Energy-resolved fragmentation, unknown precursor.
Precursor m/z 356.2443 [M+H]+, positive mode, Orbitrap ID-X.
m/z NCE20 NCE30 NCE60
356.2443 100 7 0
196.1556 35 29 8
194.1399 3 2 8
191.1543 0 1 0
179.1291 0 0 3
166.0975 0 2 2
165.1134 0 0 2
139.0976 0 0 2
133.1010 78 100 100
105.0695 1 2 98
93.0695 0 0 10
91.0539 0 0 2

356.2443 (C20H30N5O+) is most intense at low collision energy but is overtaken by 133.1010 (C10H13+) at high collision energy.
Question: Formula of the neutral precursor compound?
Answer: C20H29N5O
Question: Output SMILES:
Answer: Cc1ccc(C(C)(C)C(=O)N2CCC(c3nc(N(C)C)n[nH]3)CC2)cc1
